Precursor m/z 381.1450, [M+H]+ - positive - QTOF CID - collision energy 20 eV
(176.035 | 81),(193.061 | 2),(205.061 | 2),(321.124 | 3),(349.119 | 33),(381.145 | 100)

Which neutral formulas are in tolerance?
C21H20N2O5 (+1.3 ppm), C13H25ClN6O3S (-5.3 ppm), C19H19F3N2O3 (+7.8 ppm), C11H23F3N4O5S (+9.5 ppm); 128 CHNOPSFCl formulas within 10 ppm
Q: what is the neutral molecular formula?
C21H20N2O5
Fragment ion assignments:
349.119 C20H17N2O4+; 321.124 C19H17N2O3+; 176.035 C9H6NO3+
Contained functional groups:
ester; amide; methoxy; benzene ring; pyrrolidine
Candidate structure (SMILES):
COC(=O)C1CN(C(=O)c2cccc3c2oc(=O)n3C)CC1c1ccccc1
Compound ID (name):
methyl (3S,4R)-1-(3-methyl-2-oxo-2,3-dihydro-1,3-benzoxazole-7-carbonyl)-4-phenylpyrrolidine-3-carboxylate
